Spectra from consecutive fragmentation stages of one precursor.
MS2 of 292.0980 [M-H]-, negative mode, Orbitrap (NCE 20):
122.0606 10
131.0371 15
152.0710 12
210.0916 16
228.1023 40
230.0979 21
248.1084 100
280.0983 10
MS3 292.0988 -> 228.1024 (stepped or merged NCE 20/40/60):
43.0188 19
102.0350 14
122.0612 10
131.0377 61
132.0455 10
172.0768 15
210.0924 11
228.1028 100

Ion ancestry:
C15H15FNO4- -(CHFO2)-> C14H14NO2-
Determine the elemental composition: C15H16FNO4. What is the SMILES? O=C(O)C(NC(=O)C1CC2CCC1O2)c1ccccc1F.
